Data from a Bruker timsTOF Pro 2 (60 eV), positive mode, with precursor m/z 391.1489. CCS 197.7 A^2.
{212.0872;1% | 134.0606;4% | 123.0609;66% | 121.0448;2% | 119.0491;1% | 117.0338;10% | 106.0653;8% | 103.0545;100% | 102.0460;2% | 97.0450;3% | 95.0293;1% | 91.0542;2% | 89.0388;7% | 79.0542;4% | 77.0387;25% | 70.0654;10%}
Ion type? [M+H]+. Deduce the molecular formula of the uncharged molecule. C20H23FN2O3S. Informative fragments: 77.0387 = phenyl, 70.0654 = pyrrolinium (proline/pyrrolidine immonium). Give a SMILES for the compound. c1cc(C)c(C(=O)NC(C)c2ccc(F)cc2)cc1S(=O)(=O)N1CCCC1.
